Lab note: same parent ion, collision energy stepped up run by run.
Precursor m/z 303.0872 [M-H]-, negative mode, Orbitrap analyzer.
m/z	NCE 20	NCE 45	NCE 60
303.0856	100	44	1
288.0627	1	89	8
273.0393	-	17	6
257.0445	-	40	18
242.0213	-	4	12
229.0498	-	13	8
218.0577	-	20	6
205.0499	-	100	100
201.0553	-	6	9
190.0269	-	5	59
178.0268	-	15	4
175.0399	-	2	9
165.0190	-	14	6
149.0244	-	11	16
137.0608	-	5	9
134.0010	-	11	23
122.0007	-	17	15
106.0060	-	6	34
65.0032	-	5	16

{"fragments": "288.0627 C15H12O6-; 273.0393 C14H9O6-; 257.0445 C14H9O5-; 242.0213 C13H6O5-; 229.0498 C13H9O4-; 218.0577 C12H10O4-; 205.0499 C11H9O4-; 190.0269 C10H6O4-", "formula": "C16H16O6", "class": "Benzofurans", "smiles": "COC1=CC(=O)CC(C)C12Oc1cc(OC)cc(O)c1C2=O"}
